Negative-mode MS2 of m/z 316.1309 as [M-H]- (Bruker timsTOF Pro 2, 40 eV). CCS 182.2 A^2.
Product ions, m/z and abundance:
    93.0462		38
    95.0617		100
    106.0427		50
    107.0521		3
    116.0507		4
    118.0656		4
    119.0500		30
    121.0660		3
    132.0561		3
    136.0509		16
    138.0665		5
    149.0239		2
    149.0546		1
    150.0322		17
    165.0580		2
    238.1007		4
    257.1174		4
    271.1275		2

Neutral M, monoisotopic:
317.1376
PRECURSOR_FORMULA:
C16H18N3O4-
What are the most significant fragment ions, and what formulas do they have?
238.1007 C14H12N3O-, 138.0665 C6H8N3O-, 136.0509 C6H6N3O-, 119.0500 C8H7O-, 116.0507 C8H6N-, 106.0427 C5H4N3-, 95.0617 C5H7N2-, 93.0462 C5H5N2-
Molecular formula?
C16H19N3O4
Substructures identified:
carboxylic acid; amide; methoxy; benzene ring; pyrazole
Connectivity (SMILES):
COc1cc(C(=O)O)ccc1CCNC(=O)c1cc(C)n(C)n1
